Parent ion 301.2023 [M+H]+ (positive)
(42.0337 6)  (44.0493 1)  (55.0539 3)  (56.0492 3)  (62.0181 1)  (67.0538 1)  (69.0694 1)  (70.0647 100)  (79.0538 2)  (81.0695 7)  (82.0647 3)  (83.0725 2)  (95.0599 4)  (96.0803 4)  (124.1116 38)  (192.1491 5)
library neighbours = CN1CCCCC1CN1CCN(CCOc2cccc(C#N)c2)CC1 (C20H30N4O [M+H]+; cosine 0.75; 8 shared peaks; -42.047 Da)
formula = C17H24N4O
rdbe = 8
smiles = Cc1cccc(OCC2CCCN(CCn3cccn3)C2)n1
instrument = Orbitrap ID-X
collision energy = NCE 60
